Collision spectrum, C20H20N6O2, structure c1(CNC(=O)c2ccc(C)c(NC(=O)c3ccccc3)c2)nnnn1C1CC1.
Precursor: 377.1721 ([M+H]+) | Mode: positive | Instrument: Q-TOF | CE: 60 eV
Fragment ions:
  77.039;235 (C6H5+)
  79.055;27 (C6H7+)
  105.034;999 (C7H5O+)
  165.070;60
  167.074;54 (C12H9N+)
  182.097;29 (C13H12N+)
  184.076;24
  192.081;31 (C14H10N+)
  195.068;48
  210.092;71 (C14H12NO+)
  238.087;29 (C15H12NO2+)
